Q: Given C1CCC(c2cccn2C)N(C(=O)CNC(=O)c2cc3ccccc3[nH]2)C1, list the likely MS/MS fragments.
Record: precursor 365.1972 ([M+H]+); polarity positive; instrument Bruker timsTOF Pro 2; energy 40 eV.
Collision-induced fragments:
high (>30%): [144.045 [C9H6NO+] 148.112 [C10H14N+]]
mid (5-30%): [84.081 [C5H10N+] 89.039 [C7H5+] 94.066 [C6H8N+] 116.050 [C8H6N+] 130.066 [C9H8N+] 146.097 [C10H12N+]]
low (<5%): [81.071 107.074 [C7H9N+] 117.070 [C9H9+] 120.081 [C8H10N+] 133.089 [C9H11N+]]
